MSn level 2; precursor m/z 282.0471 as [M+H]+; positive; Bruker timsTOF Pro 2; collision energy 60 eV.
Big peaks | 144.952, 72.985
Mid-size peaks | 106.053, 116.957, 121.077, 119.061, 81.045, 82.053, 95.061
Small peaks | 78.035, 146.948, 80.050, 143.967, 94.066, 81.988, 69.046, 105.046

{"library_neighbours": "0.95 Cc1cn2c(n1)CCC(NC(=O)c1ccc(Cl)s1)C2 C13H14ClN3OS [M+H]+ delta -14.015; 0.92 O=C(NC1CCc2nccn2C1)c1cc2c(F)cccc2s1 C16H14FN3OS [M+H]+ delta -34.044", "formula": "C12H12ClN3OS", "smiles": "O=C(NC1CCc2nccn2C1)c1ccc(Cl)s1"}
